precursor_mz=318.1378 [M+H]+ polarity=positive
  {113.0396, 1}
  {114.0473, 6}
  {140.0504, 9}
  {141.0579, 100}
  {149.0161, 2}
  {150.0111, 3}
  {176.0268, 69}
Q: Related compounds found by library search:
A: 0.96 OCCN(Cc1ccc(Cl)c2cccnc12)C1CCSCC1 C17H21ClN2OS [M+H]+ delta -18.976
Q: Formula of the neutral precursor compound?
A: C17H20ClN3O
Q: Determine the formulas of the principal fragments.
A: 176.0268 C10H7ClN+; 141.0579 C10H7N+; 140.0504 C10H6N+
Q: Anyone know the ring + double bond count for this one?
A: 9
Q: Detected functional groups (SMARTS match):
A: amide, tertiary amine, benzene ring, pyridine, pyrrolidine, aryl chloride
Q: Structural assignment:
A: CN(C)C(=O)C1CCN(Cc2ccc(Cl)c3cccnc23)C1
Q: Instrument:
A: Bruker timsTOF Pro 2
Q: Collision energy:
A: 60 eV
Q: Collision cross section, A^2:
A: 171.8
